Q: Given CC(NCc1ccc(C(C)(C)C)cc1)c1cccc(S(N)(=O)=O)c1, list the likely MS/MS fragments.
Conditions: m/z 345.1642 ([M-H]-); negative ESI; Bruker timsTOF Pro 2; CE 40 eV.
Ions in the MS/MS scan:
-----
79.9823 0.543
118.0653 0.025
119.0600 0.021
120.0820 0.172
147.0933 0.025
156.0120 0.185
182.0280 0.427
183.0277 0.879
184.0436 0.256
197.0380 0.023
329.1317 0.045
345.1648 1.000
-----
